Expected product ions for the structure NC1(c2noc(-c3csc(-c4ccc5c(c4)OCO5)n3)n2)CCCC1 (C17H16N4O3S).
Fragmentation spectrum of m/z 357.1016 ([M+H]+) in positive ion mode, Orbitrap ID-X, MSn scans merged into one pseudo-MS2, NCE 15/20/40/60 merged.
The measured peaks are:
67.0542 13
84.0806 100
147.0315 3
153.0005 5
160.0393 9
204.0115 4
250.0169 10
339.0908 4
340.0749 4
